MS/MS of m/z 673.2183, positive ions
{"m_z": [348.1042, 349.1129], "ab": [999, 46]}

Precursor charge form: [2M+Na]+
Calc. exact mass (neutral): 325.1150
Molecular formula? C14H14F3N5O
Which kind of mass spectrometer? Bruker timsTOF Pro 2
Energy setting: 20 eV
CCS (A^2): 230.6
